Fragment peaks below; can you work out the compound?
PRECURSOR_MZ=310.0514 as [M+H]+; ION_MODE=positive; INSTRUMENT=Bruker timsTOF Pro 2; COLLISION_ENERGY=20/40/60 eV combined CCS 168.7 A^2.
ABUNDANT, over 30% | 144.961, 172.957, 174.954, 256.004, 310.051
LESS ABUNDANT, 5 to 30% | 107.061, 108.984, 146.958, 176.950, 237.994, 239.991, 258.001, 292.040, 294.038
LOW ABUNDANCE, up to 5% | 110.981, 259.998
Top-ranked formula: C14H13Cl2N3O. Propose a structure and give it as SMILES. O=C(Nc1nccn1CC1CC1)c1ccc(Cl)c(Cl)c1. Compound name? 3,4-dichloro-N-[1-(cyclopropylmethyl)-1H-imidazol-2-yl]benzamide.
